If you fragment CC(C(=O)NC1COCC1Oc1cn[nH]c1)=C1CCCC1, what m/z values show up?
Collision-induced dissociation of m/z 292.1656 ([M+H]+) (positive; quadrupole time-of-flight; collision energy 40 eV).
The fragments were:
mz 67.0541 intensity 3 (C5H7+)
mz 93.0698 intensity 9 (C7H9+)
mz 95.0855 intensity 100 (C7H11+)
mz 123.0807 intensity 29 (C8H11O+)
mz 192.1386 intensity 33 (C12H18NO+)
Ion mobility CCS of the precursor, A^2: 167.5
